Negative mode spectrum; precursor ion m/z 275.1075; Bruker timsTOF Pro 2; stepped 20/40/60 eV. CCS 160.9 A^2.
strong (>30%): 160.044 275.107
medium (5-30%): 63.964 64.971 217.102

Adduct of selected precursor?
[M-H]-
Formulas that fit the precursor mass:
C11H20N2O4S (+1.4 ppm), C14H17ClN4 (+2.2 ppm), C12H16N6S (-3.4 ppm), C17H15F3 (+7.9 ppm), C11H20F4OS (-8.4 ppm); 27 CHNOPSFCl formulas within 10 ppm
Write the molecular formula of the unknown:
C11H20N2O4S
Composition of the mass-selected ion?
C11H19N2O4S-
Assign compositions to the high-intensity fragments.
217.102 C9H17N2O2S-; 160.044 C6H10NO2S-; 63.964 O2S-
For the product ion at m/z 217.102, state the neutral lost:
C2H2O2
In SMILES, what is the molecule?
C12CCC(C1)CN2S(=O)(=O)N(CC(=O)O)C(C)C
